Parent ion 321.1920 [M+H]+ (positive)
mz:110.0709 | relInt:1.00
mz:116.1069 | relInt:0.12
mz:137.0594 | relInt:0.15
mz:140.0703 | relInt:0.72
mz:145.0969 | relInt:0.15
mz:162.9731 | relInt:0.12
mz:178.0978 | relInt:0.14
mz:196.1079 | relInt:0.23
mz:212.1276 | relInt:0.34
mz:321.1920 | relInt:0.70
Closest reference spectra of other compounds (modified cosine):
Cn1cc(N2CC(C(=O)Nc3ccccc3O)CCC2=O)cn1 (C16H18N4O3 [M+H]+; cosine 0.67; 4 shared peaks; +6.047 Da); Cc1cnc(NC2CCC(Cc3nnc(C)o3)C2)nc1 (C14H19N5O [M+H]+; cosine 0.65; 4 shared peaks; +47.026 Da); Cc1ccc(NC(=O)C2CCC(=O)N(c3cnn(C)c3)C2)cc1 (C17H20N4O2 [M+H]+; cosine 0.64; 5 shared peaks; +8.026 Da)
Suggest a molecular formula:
C16H24N4O3
Parent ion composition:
C16H25N4O3+
Note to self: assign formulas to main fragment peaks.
212.1276 C11H18NO3+, 178.0978 C9H12N3O+, 140.0703 C7H10NO2+, 137.0594 C8H9O2+, 116.1069 C6H14NO+, 110.0709 C5H8N3+
Annotation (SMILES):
C1(=O)CCC(C(=O)N2CCOCC2(C)C)CN1c1cnn(C)c1
Instrument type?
Orbitrap ID-X
Collision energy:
NCE 30
